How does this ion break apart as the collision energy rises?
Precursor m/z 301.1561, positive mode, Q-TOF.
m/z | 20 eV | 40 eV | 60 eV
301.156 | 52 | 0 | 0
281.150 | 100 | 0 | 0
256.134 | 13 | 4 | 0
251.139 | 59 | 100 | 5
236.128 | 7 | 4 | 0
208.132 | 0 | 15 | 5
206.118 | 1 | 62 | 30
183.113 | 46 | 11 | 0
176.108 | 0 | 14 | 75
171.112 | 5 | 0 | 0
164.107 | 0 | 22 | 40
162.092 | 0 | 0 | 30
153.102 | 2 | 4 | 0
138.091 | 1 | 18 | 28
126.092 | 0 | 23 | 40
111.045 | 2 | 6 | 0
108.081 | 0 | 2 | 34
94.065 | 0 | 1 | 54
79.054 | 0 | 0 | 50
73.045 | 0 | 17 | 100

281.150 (C14H21N2O4+) rules the low-energy spectrum, and 73.045 (C4H6F+) rules the high-energy one.
{"adduct": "[M+H]+", "formula": "C14H21FN2O4", "smiles": "NC(=O)C12CCOCC1CN(C(=O)C1(F)CCOCC1)C2", "name": "(3aR,7aR)-2-(4-fluorooxane-4-carbonyl)-octahydropyrano[3,4-c]pyrrole-7a-carboxamide"}
